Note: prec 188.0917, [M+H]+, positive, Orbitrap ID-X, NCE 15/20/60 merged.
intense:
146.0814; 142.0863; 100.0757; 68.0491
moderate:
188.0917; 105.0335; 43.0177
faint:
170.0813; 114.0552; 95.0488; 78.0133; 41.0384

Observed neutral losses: C2H2O (ketene) to 146.0814; CH2O2 (formic acid (or H2O + CO)) to 142.0863. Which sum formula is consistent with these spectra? C8H13NO4. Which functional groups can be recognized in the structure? carboxylic acid; amide; methoxy; pyrrolidine. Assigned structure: COC1CC(C(=O)O)N(C(C)=O)C1. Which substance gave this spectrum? (2R,4S)-1-acetyl-4-methoxypyrrolidine-2-carboxylic acid.
